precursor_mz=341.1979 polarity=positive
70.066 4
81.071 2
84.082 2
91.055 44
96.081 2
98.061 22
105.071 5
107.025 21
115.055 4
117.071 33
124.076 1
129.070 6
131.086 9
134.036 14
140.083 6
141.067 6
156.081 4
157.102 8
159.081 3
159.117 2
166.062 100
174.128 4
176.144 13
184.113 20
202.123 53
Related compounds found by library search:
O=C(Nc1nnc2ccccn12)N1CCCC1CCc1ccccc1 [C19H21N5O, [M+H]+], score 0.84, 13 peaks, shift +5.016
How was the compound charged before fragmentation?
[M+H]+
Which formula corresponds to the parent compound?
C19H24N4O2
Determine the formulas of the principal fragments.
202.123 C13H16NO+; 166.062 C7H8N3O2+; 117.071 C9H9+; 98.061 C5H8NO+; 91.055 C7H7+
Annotation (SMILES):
c1cccc(CCC2CCCN2C(=O)Nc2cc(COC)ncn2)c1
Instrument:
Bruker timsTOF Pro 2
Energy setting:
40 eV
Collision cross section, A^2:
182.8
